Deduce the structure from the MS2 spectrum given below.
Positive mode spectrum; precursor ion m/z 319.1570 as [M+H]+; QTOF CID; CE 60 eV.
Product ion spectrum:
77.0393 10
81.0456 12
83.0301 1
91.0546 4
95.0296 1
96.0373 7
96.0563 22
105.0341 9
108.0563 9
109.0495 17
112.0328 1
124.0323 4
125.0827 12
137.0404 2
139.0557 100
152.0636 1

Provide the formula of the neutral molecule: C16H19FN4O2
Best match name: N-[(4-aminopyrimidin-2-yl)methyl]-3-(3-fluoro-4-methoxyphenyl)-2-methylpropanamide
Assigned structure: c1(F)cc(CC(C)C(=O)NCc2nccc(N)n2)ccc1OC
